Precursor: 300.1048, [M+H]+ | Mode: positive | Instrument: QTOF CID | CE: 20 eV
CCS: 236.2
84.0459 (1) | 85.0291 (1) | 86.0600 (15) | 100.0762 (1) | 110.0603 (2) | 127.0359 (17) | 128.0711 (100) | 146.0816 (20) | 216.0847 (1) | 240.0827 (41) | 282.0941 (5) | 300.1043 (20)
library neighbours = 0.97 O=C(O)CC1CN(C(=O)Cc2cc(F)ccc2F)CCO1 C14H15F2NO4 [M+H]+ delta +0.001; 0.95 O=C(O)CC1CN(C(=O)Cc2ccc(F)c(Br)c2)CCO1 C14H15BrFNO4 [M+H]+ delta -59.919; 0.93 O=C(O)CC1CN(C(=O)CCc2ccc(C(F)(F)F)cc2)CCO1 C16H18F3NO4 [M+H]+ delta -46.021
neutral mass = 299.0969
candidate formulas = C14H15F2NO4 (+2.0 ppm), C14H18FNO3S (-5.4 ppm), C17H14FNO3 (+5.9 ppm), C11H19F2NO4S (-9.2 ppm), C13H17NO7 (-10.0 ppm); 38 CHNOPSFCl formulas within 10 ppm
formula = C14H15F2NO4
smiles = O=C(O)CC1CN(C(=O)Cc2cccc(F)c2F)CCO1
